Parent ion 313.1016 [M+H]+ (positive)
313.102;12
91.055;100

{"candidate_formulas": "C16H21ClO2S (-2.4 ppm), C17H16N2O2S (+3.4 ppm), C14H17F5S (-8.9 ppm); 58 CHNOPSFCl formulas within 10 ppm", "formula": "C17H16N2O2S", "fragments": "91.055 C7H7+", "diagnostic_ions": "91.055 = benzyl/tropylium", "groups": "methoxy, thioether, benzene ring", "smiles": "COc1cccc(Cc2nnc(SCc3ccccc3)o2)c1", "instrument": "Bruker timsTOF Pro 2", "collision_energy": "20 eV", "ccs": "248.2"}
